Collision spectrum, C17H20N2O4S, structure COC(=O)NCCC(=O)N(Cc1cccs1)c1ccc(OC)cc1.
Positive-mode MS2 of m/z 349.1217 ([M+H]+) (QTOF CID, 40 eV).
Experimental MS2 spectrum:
strong (>30%): 97.0114
medium (5-30%): 88.0401
